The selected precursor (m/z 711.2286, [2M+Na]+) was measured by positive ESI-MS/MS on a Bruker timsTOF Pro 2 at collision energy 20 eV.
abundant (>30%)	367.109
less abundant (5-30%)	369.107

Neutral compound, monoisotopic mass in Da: 344.1195
Candidate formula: C18H20N2O3S
